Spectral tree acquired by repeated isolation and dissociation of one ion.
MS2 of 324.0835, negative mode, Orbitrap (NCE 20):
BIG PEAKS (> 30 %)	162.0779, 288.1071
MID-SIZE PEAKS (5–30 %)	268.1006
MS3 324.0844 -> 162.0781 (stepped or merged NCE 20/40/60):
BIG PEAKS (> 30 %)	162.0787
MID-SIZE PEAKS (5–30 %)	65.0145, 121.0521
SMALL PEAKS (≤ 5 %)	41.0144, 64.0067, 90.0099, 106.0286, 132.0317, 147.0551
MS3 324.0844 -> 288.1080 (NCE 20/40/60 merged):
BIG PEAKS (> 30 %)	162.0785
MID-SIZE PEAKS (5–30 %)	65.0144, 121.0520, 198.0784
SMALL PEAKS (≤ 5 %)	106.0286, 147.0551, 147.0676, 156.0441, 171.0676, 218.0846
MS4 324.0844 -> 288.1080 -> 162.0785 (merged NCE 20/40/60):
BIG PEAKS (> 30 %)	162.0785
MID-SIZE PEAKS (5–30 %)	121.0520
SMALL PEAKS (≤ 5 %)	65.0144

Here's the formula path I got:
C11H14ClF3N5O- -(C4H6ClF3O)-> C7H8N5-
C11H14ClF3N5O- -(ClH)-> C11H13F3N5O- -(C4H5F3O)-> C7H8N5-
Adduct: [M+Cl]-
Formula: C11H14F3N5O
Smiles: Cc1nc(NC(CO)CC(F)(F)F)c2cnn(C)c2n1
